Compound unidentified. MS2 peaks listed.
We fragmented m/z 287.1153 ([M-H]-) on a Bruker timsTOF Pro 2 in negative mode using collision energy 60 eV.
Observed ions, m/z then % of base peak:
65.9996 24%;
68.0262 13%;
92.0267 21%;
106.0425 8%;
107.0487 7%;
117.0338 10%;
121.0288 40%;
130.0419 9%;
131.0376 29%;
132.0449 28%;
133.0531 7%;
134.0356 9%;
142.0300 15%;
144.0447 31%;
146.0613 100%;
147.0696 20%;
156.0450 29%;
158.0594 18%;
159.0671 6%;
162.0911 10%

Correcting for [M-H]-, the parent compound comes out at 287.1153 + 1.0073 = 288.1226 Da.
Against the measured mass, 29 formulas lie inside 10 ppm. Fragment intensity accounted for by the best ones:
C14H16N4O3 +1.2 ppm, 100%
C12H21N2O4P -4.6 ppm, 86%
C8H17N8O2P +4.7 ppm, 100%
C12H15F3N4O +9.7 ppm, 90%
Equal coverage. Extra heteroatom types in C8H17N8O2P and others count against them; C14H16N4O3 stands (+1.2 ppm, RDBE 9).
Interpreting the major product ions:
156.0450 C10H6NO-, loss of C4H9N3O2
147.0696 C7H7N4-, loss of C7H8O3
146.0613 C9H8NO-, loss of C5H7N3O2
144.0447 C9H6NO-, loss of C5H9N3O2
131.0376 C6H3N4-, loss of C8H12O3
121.0288 C7H5O2-, loss of C7H10N4O
65.9996 C3NO-, loss of C11H15N3O2
Assigned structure COc1cccc(C2CN(C(=O)c3c[nH]nn3)CCO2)c1; molecular formula C14H16N4O3.
